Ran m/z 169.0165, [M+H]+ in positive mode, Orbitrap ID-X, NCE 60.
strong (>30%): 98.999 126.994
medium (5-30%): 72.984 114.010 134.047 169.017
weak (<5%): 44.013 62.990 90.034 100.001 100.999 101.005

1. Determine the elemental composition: C7H5ClN2O
2. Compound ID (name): Zoxazolamine
3. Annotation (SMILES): Nc1nc2cc(Cl)ccc2o1
